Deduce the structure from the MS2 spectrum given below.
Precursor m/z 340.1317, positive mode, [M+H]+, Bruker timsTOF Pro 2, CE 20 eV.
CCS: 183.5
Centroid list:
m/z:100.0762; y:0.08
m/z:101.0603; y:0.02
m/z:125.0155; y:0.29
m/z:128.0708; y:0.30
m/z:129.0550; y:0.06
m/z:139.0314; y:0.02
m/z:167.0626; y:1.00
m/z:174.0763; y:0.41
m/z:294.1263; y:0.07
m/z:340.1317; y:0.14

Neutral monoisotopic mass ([M+H]+): 340.1317 - 1.0073 = 339.1244 Da
Filtering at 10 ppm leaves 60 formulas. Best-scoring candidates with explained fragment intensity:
C12H19F2N3O6 +0.7 ppm, 100%
C13H23FNO6P -0.8 ppm, 100%
C17H22ClNO4 +2.0 ppm, 100%
C16H22NO5P +2.5 ppm, 100%
C13H20F3N3O2S +4.7 ppm, 100%
C17H22ClNO4 and C12H19F2N3O6 tie on the fragments. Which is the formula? C17H22ClNO4 (+2.0 ppm, RDBE 7).
The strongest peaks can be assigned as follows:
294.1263 C16H21ClNO2+, loss of formic acid (or H2O + CO) (CH2O2)
174.0763 C7H12NO4+, loss of C10H11Cl
167.0626 C10H12Cl+, loss of C7H11NO4
129.0550 C6H9O3+, loss of C11H14ClNO
128.0708 C6H10NO2+, loss of C11H13ClO2
125.0155 C7H6Cl+, loss of C10H17NO4; chlorobenzyl
100.0762 C5H10NO+, loss of C12H13ClO3
Annotated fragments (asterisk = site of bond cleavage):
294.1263 *C1OC(C(=O)NC(c2ccc(Cl)cc2)C(C)C)CC1C
174.0763 *NC(=O)C1CC(C)C(C(=O)O)O1
167.0626 *C(c1ccc(Cl)cc1)C(C)C
129.0550 *C1CC(C)C(C(=O)O)O1
The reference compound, C1(C(=O)O)OC(C(=O)NC(c2ccc(Cl)cc2)C(C)C)CC1C, has the formula C17H22ClNO4.
